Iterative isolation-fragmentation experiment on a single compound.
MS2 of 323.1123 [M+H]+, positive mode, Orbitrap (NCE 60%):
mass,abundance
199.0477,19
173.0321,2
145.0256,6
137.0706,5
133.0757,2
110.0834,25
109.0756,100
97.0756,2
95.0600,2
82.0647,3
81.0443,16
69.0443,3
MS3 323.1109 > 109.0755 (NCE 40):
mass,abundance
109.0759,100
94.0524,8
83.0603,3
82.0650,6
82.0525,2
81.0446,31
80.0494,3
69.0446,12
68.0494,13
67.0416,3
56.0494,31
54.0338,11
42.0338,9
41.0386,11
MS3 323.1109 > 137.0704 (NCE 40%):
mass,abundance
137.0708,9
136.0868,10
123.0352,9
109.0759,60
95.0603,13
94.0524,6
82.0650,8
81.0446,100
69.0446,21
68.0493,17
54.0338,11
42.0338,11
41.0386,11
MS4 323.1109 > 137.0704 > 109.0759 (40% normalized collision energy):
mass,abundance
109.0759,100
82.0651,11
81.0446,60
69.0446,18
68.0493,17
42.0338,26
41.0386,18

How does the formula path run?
C15H14F3N4O+ -(C9H5F3N2O)-> C6H9N2+
Determine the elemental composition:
C15H13F3N4O
Identify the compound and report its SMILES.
CCc1nccn1Cc1nc(-c2cccc(C(F)(F)F)c2)no1
Compound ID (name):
5-[(2-ethyl-1H-imidazol-1-yl)methyl]-3-[3-(trifluoromethyl)phenyl]-1,2,4-oxadiazole
